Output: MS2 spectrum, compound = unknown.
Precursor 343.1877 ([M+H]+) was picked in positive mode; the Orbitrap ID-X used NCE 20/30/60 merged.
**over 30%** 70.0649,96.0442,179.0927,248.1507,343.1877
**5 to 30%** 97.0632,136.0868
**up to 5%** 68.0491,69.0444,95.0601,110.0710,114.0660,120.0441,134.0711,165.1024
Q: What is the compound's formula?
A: C17H22N6O2
Q: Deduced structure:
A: N(C(=O)N1CCC(Oc2ccncc2)C1)C1CCc2nc(C)nn2C1
